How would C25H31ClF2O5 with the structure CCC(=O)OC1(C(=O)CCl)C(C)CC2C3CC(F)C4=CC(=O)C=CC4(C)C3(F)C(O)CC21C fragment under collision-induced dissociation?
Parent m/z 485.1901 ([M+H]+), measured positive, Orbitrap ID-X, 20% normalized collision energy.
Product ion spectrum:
Moderate [5-30%]	135.0799 [C9H11O+]; 147.0797 [C10H11O+]; 149.0958 [C10H13O+]; 171.0801; 171.1010 [C9H15O3+]; 185.0726 [C10H14ClO+]; 187.0750 [C12H11O2+]; 261.1267; 275.1426; 276.1502; 277.1585; 279.1376; 299.1424; 317.1533; 353.1302; 371.1406 [C22H24ClO3+]
Major [above 30% of base peak]	121.0643 [C8H9O+]; 133.1007 [C10H13+]
